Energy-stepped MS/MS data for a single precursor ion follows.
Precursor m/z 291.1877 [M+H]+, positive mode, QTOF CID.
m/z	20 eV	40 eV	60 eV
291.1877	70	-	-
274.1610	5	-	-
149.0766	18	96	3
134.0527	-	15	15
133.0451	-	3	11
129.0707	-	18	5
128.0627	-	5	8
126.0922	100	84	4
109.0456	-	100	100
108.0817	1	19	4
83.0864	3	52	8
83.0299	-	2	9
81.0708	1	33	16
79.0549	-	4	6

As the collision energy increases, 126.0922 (C7H12NO+) gives way to 109.0456 (C7H6F+) as the dominant ion.
1. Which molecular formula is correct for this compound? C17H23FN2O
2. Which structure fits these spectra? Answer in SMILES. NC(=O)C1CCCC(NC2CC(c3ccc(F)cc3)C2)C1
